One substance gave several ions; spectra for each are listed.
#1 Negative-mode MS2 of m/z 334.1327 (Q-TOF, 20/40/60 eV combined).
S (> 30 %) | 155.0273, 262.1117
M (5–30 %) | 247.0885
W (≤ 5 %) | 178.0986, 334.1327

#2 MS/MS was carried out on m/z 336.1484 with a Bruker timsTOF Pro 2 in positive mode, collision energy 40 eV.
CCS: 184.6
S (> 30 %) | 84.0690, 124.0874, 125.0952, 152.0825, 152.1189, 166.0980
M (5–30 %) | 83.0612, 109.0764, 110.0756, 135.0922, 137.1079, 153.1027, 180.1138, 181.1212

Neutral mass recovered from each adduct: 335.1400 from 334.1327 as [M-H]-, 335.1411 from 336.1484 as [M+H]+.
{"formula": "C17H22ClN3O2", "fragments": "from the [M-H]- precursor, 262.1117 C14H17ClN3-, 155.0273 C8H8ClO-", "smiles": "Cc1cc(OC(C)C(=O)Nc2c(C)nn(C)c2C)cc(C)c1Cl"}
